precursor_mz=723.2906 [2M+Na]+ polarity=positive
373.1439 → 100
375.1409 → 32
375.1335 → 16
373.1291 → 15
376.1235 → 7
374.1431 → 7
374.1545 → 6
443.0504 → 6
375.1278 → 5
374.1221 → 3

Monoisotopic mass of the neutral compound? 350.1510. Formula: C17H23ClN4O2. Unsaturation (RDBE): 8. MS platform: Bruker timsTOF Pro 2. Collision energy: 40 eV. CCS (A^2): 263.4.
